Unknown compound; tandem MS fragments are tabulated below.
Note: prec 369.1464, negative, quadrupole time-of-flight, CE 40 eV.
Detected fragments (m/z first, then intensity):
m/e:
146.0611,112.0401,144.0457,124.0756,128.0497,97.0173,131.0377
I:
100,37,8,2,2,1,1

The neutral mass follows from [M-H]- as 369.1464 + 1.0073 = 370.1537 Da.
Filtering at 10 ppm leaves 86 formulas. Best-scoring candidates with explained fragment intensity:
C13H22N8O3S +0.3 ppm, 100%
C17H23FN2O6 -0.9 ppm, 100%
C21H18N6O -1.4 ppm, 100%
C20H22N2O5 +2.2 ppm, 100%
C15H23ClN6O3 +4.5 ppm, 100%
Explained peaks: C20H22N2O5 ties C21H18N6O. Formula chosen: C20H22N2O5 (+2.2 ppm, RDBE 11).
Formulas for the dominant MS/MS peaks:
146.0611 C9H8NO-, loss of C11H13NO4
144.0457 C9H6NO-, loss of C11H15NO4
112.0401 C5H6NO2-, loss of C15H15NO3
Matched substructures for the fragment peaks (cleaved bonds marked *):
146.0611 *N1C(=O)CCc2ccccc21
144.0457 *N1C(=O)CCc2ccccc21
Identified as C(CN1C(=O)CCc2ccccc21)C(=O)N(C)Cc1cc(C(=O)O)c(C)o1 (molecular formula C20H22N2O5).
